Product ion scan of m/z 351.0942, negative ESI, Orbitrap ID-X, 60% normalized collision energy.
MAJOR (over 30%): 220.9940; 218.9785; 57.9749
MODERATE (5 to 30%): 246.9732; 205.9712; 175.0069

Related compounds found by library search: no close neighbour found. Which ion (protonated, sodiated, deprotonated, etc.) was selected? [M-H]-. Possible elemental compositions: C13H11F3N8O (+1.9 ppm), C15H20N4O2S2 (-3.7 ppm), C11H21F4N2O2PS (+4.9 ppm); 56 CHNOPSFCl formulas within 5 ppm. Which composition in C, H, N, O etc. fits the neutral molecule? C15H20N4O2S2. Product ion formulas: 246.9732 C9H3N4OS2-; 218.9785 C8H3N4S2-. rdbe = 8. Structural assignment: CCCCN1CNc2c(C(=O)OCC)sc3nc(SC)nc1c23.
